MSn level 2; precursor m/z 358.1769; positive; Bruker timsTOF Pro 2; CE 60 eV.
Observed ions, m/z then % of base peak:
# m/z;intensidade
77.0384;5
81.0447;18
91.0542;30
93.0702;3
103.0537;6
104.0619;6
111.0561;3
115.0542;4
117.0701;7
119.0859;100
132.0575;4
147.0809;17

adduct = [M+H]+
neutral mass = 357.1689
formula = C19H23N3O4
rdbe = 10
smiles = CCc1noc(COC2CN(C(=O)C3Cc4cc(C)c(C)cc4O3)C2)n1
name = 5-({[1-(5,6-dimethyl-2,3-dihydro-1-benzofuran-2-carbonyl)azetidin-3-yl]oxy}methyl)-3-ethyl-1,2,4-oxadiazole
